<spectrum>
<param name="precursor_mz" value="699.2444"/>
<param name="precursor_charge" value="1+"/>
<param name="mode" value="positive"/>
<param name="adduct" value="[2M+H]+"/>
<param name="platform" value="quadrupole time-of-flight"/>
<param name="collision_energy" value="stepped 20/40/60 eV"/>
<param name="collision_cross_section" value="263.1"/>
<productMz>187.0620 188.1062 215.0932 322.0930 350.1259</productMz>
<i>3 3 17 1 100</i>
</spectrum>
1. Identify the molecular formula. C18H15N5O3
2. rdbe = 14
3. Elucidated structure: CCn1cnnc1-c1cccc(NC(=O)c2cc(-c3ccco3)on2)c1
4. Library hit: N-[3-(4-ethyl-4H-1,2,4-triazol-3-yl)phenyl]-5-(furan-2-yl)-1,2-oxazole-3-carboxamide
